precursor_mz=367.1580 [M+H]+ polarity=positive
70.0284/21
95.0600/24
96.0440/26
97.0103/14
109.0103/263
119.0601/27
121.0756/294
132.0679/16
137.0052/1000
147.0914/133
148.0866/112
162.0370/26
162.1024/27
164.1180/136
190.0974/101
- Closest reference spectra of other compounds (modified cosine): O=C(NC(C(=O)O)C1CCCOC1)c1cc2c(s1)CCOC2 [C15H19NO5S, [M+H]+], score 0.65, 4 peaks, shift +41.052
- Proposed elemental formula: C20H22N4OS
- Give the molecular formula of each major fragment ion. 137.0052 C7H5OS+, 121.0756 C7H9N2+, 109.0103 C6H5S+
- Identify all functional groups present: amide, pyridine, piperazine, thiophene
- Give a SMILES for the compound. c1cccc(N2CCN(C(=O)CC(c3cccs3)n3cccc3)CC2)n1
- Instrument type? Orbitrap ID-X
- Energy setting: NCE 60
